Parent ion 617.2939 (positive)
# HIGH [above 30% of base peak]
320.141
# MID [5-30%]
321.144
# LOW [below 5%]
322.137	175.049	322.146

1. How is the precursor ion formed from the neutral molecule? [2M+Na]+
2. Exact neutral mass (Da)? 297.1511
3. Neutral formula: C14H23N3O2S
4. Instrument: Bruker timsTOF Pro 2
5. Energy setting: 40 eV
6. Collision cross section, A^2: 243.4
